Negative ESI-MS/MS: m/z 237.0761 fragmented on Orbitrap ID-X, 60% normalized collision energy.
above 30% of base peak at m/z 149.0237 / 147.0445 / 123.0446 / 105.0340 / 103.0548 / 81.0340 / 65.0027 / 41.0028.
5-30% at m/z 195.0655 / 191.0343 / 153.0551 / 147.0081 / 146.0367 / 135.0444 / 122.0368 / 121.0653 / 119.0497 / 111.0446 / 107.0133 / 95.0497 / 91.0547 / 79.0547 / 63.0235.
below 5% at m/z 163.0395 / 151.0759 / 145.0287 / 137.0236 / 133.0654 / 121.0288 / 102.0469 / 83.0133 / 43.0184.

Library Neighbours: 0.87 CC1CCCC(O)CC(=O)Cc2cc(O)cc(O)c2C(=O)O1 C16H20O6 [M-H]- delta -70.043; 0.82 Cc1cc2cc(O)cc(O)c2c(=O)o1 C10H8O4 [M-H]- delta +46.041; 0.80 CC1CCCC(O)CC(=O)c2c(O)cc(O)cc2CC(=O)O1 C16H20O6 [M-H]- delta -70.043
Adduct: [M-H]-
Candidate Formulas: C13H15FOS (+2.6 ppm), C12H14O5 (-3.1 ppm), C8H10F4N4 (-3.3 ppm); 6 CHNOPSFCl formulas within 5 ppm
Formula: C12H14O5
Fragments: 149.0237 C8H5O3-, 147.0445 C9H7O2-, 123.0446 C7H7O2-, 119.0497 C8H7O-, 105.0340 C7H5O-, 103.0548 C8H7-, 81.0340 C5H5O-, 41.0028 C2HO-
Smiles: CCOC(=O)Cc1cc(O)cc(O)c1C(C)=O
Name: Curvulin
Reported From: Pseudocochliobolus pallescens, Curvularia lunata
